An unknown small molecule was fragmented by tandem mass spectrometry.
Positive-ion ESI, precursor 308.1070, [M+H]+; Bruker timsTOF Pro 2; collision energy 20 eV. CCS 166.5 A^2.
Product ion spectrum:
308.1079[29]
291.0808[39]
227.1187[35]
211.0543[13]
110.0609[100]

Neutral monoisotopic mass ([M+H]+): 308.1070 - 1.0073 = 307.0997 Da
We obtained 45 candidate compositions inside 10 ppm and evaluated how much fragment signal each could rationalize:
C14H17N3O3S +2.2 ppm, 100%
C11H15F2N3O5 +5.7 ppm, 100%
C12H14FN7S -5.9 ppm, 100%
C15H18NO4P +7.7 ppm, 100%
C14H17N3O3S and C11H15F2N3O5 tie on the fragments. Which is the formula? C14H17N3O3S (+2.2 ppm, RDBE 8).
Annotated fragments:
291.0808 C14H15N2O3S+, loss of ammonia (H3N)
227.1187 C14H15N2O+, loss of H3NO2S
211.0543 C9H11N2O2S+, loss of C5H7NO
110.0609 C6H8NO+, loss of C8H10N2O2S
Formula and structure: C14H17N3O3S; NS(=O)(=O)c1ccc2c(c1)N(Cc1nc(C)c(C)o1)CC2
